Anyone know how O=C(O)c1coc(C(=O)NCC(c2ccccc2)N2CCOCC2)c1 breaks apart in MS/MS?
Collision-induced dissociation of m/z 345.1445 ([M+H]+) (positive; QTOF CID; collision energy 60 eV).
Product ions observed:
139.0028 100
92.9975 62
120.9922 33
111.0081 9
95.0130 8
141.0702 7
88.0762 3
83.0134 3
71.0134 3
128.0499 3
115.0546 2
